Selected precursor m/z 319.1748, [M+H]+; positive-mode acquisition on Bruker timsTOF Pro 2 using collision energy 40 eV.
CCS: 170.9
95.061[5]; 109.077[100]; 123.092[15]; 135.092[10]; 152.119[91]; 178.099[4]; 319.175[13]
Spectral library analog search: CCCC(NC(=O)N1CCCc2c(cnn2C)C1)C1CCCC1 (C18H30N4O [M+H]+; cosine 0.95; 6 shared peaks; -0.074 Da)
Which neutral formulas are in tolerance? C9H19FN10O2 (-0.4 ppm), C14H21F3N4O (+2.4 ppm), C7H18F4N10 (+7.3 ppm), C11H25F3N4OS (-8.2 ppm); 26 CHNOPSFCl formulas within 10 ppm
Identify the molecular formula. C14H21F3N4O
Assigned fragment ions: 178.099 C9H12N3O+
In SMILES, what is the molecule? n1(C)ncc2c1CCCN(C(=O)NC(C(C)C)C(F)(F)F)C2
